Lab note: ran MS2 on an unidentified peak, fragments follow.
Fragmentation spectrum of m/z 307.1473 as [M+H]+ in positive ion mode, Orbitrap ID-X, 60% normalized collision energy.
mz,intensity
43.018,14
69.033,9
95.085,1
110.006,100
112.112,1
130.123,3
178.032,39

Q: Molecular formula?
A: C16H22N2O2S
Q: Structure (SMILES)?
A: Cc1oc(-c2cccs2)nc1CN1CCCC(CCO)C1
